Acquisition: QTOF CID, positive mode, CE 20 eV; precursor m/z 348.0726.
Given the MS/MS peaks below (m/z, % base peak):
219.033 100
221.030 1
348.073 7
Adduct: [M+H]+
Formula: C14H13ClF3N3O2
Precursor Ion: C14H14ClF3N3O2+
Smiles: Cn1cc(C(=O)NC(CO)C(F)(F)F)c(-c2ccccc2Cl)n1
